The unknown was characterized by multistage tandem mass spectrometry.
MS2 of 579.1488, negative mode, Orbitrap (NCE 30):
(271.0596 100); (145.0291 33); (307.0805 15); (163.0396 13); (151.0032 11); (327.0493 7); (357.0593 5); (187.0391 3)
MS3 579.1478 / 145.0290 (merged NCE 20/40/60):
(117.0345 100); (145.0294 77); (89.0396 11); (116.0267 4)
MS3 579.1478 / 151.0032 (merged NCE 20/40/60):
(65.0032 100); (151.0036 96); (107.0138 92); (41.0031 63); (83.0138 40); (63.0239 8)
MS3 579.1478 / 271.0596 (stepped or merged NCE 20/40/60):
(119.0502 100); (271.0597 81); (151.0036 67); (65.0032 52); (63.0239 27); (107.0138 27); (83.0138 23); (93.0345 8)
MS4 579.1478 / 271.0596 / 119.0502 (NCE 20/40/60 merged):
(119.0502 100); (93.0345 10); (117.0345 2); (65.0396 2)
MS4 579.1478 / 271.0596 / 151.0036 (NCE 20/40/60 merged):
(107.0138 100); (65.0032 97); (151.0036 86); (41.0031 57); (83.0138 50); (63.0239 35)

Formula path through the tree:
C30H27O12-, minus C21H22O10 gives C9H5O2-
C30H27O12-, minus C23H24O8 gives C7H3O4-
C30H27O12-, minus C15H16O7 gives C15H11O5-, minus C7H4O4 gives C8H7O-
C30H27O12-, minus C15H16O7 gives C15H11O5-, minus C8H8O gives C7H3O4-
Adduct	[M-H]-
Formula	C30H28O12
Class	Phenylpropanoids and polyketides > Flavonoids > Flavonoid glycosides
Np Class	Shikimates and Phenylpropanoids > Flavonoids
Smiles	O=C(C=Cc1ccc(O)cc1)OC1C(O)C(CO)OC(Oc2cc(O)c3c(c2)OC(c2ccc(O)cc2)CC3=O)C1O
Name	7-[3-O-(4-Hydroxycinnamoyl)-beta-D-glucopyranosyloxy]-4',5-dihydroxyflavanone
